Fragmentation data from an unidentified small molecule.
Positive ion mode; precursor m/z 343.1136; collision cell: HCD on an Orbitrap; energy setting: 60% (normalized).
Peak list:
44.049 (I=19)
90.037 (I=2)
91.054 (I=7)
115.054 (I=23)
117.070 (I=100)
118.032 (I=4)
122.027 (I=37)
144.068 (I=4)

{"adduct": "[M+H]+", "neutral_mass": "342.1072", "precursor_ion": "C15H23N2O3S2+", "fragments": "122.027 C3H8NO2S+; 118.032 C4H8NOS+; 117.070 C9H9+; 115.054 C9H7+; 91.054 C7H7+; 44.049 C2H6N+", "diagnostic_ions": "91.054 = benzyl/tropylium", "formula": "C15H22N2O3S2", "rdbe": "6", "groups": "amide, sulfonamide, thioether, benzene ring", "smiles": "C1CN(C(=O)CN(C)S(C)(=O)=O)CCSC1c1ccccc1"}
